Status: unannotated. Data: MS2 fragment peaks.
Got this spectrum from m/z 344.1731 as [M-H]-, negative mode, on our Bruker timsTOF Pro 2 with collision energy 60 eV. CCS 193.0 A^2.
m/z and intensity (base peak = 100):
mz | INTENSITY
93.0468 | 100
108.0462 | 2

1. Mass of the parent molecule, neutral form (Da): 345.1801
2. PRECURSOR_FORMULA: C17H22N5O3-
3. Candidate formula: C17H23N5O3
4. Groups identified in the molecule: urea; pyridine
5. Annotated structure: CC(C)c1noc(C(NC(=O)Nc2cccnc2)C2CCOCC2)n1
